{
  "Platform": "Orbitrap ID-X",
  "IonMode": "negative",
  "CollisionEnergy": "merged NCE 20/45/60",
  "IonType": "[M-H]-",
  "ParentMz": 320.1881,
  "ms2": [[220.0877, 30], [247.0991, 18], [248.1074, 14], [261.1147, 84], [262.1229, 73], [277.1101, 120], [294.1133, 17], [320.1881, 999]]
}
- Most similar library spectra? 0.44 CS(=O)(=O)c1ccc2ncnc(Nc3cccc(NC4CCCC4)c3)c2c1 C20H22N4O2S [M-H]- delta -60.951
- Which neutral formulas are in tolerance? C19H23N5 (+0.1 ppm), C11H24F5N5 (+0.6 ppm), C16H32FNS2 (-2.0 ppm), C11H27N7O2S (+2.1 ppm), C16H24FN5O (-3.5 ppm); 8 CHNOPSFCl formulas within 5 ppm
- Which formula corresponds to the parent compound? C19H23N5
- Write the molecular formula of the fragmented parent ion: C19H22N5-
- Degrees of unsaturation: 11
- Give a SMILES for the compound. CC(C)c1cc(NCCN(C)C)n2c(nc3ccccc32)c1C#N
